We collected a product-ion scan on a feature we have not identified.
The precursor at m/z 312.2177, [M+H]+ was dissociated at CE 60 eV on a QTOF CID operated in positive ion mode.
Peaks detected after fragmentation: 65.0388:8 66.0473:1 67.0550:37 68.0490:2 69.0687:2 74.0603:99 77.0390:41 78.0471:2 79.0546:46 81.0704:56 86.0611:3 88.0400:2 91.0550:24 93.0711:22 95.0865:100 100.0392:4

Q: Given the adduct [M+H]+, what is the neutral mass? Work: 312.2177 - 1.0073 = 311.2104 Da.
12 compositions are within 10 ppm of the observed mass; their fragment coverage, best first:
C17H29NO4 +2.5 ppm, 100%
C15H26FN5O -5.5 ppm, 99%
C18H25N5 -1.8 ppm, 98%
Peak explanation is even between C17H29NO4 and C15H26FN5O. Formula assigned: C17H29NO4 (+2.5 ppm, RDBE 4).
Peak-by-peak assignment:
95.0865 C7H11+, loss of C10H19NO4
91.0550 C7H7+, loss of C10H23NO4
81.0704 C6H9+, loss of C11H21NO4
79.0546 C6H7+, loss of C11H23NO4
77.0390 C6H5+, loss of C11H25NO4
74.0603 C3H8NO+, loss of C14H22O3
67.0550 C5H7+, loss of C12H23NO4
Fragment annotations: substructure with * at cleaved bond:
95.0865 *C(*)C1CCCCC1
81.0704 *C1CCCCC1
67.0550 *CCCCC*
The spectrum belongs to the C17H29NO4 compound C1CC2(CCOCC2)OCCN1C(=O)C(O)C1CCCCC1.
